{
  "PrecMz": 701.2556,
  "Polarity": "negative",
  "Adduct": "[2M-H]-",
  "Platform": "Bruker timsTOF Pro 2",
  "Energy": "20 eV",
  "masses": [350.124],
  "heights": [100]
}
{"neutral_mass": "351.1307", "formula": "C16H16F3N5O", "precursor_ion": "C32H31F6N10O2-"}
